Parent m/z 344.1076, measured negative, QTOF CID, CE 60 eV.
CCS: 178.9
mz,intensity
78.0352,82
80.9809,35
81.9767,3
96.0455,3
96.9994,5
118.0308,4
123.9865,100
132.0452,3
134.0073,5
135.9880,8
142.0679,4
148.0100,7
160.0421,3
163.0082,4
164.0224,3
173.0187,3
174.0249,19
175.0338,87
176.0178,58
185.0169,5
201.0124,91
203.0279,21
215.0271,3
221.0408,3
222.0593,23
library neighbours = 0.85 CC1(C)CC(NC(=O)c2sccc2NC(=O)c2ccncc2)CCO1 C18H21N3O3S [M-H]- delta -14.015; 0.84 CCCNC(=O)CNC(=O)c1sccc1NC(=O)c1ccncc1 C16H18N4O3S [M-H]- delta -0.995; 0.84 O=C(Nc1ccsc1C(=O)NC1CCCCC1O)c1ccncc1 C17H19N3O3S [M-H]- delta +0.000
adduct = [M-H]-
neutral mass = 345.1147
formula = C17H19N3O3S
precursor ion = C17H18N3O3S-
fragments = 222.0593 C11H12NO2S-, 203.0279 C10H7N2OS-, 201.0124 C10H5N2OS-, 176.0178 C9H6NOS-, 175.0338 C9H7N2S-, 123.9865 C5H2NOS-, 80.9809 C4HS-, 78.0352 C5H4N-
smiles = CC1CN(C(=O)c2sccc2NC(=O)c2ccncc2)CC(C)O1
